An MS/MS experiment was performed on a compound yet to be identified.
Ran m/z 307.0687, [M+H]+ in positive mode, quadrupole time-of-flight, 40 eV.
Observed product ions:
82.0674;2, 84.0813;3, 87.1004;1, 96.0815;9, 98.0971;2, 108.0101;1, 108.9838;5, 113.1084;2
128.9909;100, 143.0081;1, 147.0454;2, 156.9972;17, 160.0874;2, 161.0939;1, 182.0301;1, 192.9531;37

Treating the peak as [M+H]+ leaves a neutral of 307.0687 - 1.0073 = 306.0614 Da.
A 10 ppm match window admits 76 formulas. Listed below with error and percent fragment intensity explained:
C7H13F3N4O4S +1.5 ppm, 96%
C10H15FN4O2S2 -2.0 ppm, 98%
C12H16ClFN2O2S +3.0 ppm, 98%
C11H16FN2O3PS +3.6 ppm, 98%
C12H16ClFN2O2S and C10H15FN4O2S2 explain the fragments about equally well. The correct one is C12H16ClFN2O2S (+3.0 ppm, RDBE 5).
Fragment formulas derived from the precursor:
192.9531 C6H3ClFO2S+, loss of C6H14N2
128.9909 C6H3ClF+, loss of C6H14N2O2S
108.9838 C6H2Cl+, loss of C6H15FN2O2S
96.0815 C6H10N+, loss of C6H7ClFNO2S
84.0813 C5H10N+, loss of C7H7ClFNO2S
Structural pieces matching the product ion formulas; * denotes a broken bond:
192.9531 *S(=O)(=O)c1cc(F)cc(Cl)c1
128.9909 *c1cc(F)cc(Cl)c1
108.9838 *c1cc(*)cc(Cl)c1
96.0815 *CC(C*)CN(C)C
Our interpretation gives {[1-(3-chloro-5-fluorobenzenesulfonyl)azetidin-3-yl]methyl}dimethylamine (C12H16ClFN2O2S): CN(C)CC1CN(S(=O)(=O)c2cc(F)cc(Cl)c2)C1
